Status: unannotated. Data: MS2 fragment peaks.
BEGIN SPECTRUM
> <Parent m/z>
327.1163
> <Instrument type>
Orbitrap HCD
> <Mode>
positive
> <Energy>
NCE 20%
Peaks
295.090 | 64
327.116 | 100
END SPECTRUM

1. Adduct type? [M+H]+
2. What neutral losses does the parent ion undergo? CH4O (methanol) to 295.090
3. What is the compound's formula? C18H18N2O2S
4. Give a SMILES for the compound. COCCc1ccc(Oc2ncnc3sc4c(c23)CCC4)cc1
